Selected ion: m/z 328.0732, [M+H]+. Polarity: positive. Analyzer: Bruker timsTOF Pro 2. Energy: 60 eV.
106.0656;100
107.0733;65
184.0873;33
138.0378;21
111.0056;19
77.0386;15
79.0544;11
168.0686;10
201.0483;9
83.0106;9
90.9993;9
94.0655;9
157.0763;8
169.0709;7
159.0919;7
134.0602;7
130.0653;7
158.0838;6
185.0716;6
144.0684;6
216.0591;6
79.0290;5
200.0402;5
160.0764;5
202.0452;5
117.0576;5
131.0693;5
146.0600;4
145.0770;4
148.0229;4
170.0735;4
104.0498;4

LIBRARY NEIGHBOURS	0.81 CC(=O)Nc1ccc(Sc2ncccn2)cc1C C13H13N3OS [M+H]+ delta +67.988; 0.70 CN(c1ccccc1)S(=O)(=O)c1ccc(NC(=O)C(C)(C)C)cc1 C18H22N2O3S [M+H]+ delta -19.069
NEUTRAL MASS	327.0653
FORMULA	C14H12F3N3OS
SMILES	Cc1cc(Sc2ncccn2)ccc1NC(=O)CC(F)(F)F
